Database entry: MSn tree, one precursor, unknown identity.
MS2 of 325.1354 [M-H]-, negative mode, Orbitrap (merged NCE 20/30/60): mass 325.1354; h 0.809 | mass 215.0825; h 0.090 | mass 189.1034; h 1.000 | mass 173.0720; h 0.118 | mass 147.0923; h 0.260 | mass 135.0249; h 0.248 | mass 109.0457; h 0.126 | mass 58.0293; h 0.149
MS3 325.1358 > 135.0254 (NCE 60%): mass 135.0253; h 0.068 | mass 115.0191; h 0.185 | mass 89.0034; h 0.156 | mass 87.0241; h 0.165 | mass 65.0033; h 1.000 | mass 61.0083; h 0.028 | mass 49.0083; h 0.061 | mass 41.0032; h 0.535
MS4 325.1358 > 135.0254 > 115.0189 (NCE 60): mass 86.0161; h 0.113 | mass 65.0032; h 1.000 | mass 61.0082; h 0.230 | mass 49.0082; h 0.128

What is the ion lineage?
C19H18FN2O2- -(C11H14N2O)-> C8H4FO- -(FH)-> C8H3O-
- Elemental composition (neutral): C19H19FN2O2
- Annotation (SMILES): CC(=O)Nc1cccc2c1CCCN2C(=O)Cc1cccc(F)c1
